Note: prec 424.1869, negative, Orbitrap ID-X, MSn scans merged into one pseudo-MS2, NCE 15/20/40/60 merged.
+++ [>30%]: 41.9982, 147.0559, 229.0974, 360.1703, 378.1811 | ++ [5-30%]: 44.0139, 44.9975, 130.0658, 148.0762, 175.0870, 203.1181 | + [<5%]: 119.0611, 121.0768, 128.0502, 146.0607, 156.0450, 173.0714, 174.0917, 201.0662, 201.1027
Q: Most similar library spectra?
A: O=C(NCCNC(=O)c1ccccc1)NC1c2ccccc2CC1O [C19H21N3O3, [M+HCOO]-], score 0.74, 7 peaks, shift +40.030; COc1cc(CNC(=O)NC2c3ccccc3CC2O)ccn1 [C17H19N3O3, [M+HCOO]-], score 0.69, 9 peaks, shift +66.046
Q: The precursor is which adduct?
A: [M+HCOO]-
Q: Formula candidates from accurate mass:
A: C18H29F3NO2P (-0.3 ppm), C20H27F2N3S (-1.8 ppm), C22H25N3O3 (-2.4 ppm), C15H30N3O6P (+3.9 ppm); 29 CHNOPSFCl formulas within 5 ppm
Q: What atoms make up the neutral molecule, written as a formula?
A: C22H25N3O3
Q: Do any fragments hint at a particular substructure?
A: 41.9982 = cyanate
Q: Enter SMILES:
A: O=C(NCc1cccc(NC(=O)C2CCC2)c1)NC1c2ccccc2CC1O
